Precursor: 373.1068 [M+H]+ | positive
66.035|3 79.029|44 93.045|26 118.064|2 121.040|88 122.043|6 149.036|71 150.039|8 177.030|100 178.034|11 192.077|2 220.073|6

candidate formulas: C19H12F4N4 (-0.8 ppm), C18H17ClN4O3 (+1.6 ppm), C15H21Cl2F3N2O (+3.3 ppm), C9H22ClN8O2PS (-4.7 ppm), C17H14F2N6S (+7.1 ppm); 144 CHNOPSFCl formulas within 10 ppm
formula: C18H17ClN4O3
rdbe: 12
smiles: N1CCN(C(=O)c2cnc3c(c2)NC(=O)CO3)CC1c1ccccc1Cl
instrument: Bruker timsTOF Pro 2
collision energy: 60 eV
ccs: 194.2
